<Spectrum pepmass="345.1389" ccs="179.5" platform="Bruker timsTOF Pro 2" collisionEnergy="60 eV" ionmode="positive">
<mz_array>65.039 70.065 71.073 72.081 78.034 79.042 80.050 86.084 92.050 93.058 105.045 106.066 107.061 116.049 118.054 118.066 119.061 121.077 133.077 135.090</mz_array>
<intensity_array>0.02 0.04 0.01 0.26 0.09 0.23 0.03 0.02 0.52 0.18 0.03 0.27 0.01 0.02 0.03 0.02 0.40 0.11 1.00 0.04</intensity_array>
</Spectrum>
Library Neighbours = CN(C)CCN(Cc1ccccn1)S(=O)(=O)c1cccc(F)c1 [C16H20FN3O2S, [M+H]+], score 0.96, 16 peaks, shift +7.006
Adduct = [M+H]+
Neutral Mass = 344.1307
Formula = C17H20N4O2S
Smiles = c1(C#N)cccc(S(=O)(=O)N(CCN(C)C)Cc2ccccn2)c1
